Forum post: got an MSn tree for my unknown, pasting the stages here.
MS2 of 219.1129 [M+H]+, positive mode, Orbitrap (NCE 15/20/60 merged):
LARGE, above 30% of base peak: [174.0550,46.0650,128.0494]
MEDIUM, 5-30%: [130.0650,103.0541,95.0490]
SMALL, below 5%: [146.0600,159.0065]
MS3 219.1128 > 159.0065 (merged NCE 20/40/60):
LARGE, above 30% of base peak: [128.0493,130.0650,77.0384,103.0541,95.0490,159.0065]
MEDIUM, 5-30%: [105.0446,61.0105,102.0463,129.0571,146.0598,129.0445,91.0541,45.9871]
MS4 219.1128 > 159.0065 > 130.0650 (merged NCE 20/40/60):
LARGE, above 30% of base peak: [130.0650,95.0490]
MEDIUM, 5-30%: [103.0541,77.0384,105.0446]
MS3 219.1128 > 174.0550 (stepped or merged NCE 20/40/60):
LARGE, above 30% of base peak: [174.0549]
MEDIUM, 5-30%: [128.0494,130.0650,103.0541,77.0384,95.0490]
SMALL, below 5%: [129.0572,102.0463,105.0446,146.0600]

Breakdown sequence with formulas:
C12H15N2O2+ -(C2H7N)-> C10H8NO2+
1. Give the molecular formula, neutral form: C12H14N2O2
2. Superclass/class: Indoles and derivatives
3. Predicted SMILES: CN(C)Cc1c[nH]c2cc(C(=O)O)ccc12
4. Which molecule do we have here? 3-[(dimethylamino)methyl]-1H-indole-6-carboxylic acid
